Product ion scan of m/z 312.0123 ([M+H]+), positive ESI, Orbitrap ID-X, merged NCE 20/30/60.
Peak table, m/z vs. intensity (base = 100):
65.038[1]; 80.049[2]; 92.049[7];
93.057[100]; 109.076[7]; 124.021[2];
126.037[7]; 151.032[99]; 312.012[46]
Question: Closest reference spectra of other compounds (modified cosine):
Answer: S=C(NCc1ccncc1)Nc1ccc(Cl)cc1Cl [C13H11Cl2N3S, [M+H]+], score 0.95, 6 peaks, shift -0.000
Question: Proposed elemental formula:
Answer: C13H11Cl2N3S
Question: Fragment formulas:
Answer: 151.032 C7H7N2S+, 93.057 C6H7N+, 92.049 C6H6N+
Question: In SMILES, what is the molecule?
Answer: SC(=NCc1cccnc1)Nc1ccc(Cl)c(Cl)c1
